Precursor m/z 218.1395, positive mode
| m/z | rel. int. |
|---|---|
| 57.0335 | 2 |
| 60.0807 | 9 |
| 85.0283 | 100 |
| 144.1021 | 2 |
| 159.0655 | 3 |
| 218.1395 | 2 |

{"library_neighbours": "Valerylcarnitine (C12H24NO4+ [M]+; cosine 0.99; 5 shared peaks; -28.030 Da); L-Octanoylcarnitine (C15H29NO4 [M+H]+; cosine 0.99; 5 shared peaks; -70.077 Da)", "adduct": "[M]+", "formula": "C10H20NO4+", "fragments": "159.0655 C7H11O4+; 85.0283 C4H5O2+; 60.0807 C3H10N+", "neutral_losses": "C3H9N (trimethylamine) to 159.0655", "diagnostic_ions": "85.0283 = acylcarnitine marker; 60.0807 = protonated trimethylamine", "class": "Fatty acid esters", "name": "Propionyl-L-Carnitine", "smiles": "O(C(=O)CC)C(CC(=O)O)C[N+](C)(C)C", "main_family": "Hominidae", "instrument": "Orbitrap ID-X", "collision_energy": "30% (normalized)"}
